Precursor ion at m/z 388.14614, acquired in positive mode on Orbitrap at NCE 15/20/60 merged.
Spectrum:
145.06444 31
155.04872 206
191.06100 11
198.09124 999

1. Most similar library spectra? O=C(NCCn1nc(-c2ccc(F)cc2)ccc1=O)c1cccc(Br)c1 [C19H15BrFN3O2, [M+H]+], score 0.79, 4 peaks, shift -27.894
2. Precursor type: [M+H]+
3. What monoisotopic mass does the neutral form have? 387.1383
4. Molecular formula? C23H18FN3O2
5. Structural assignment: O=C(NCCOc1ccc(-c2ccc(F)cc2)nn1)c1ccc2ccccc2c1
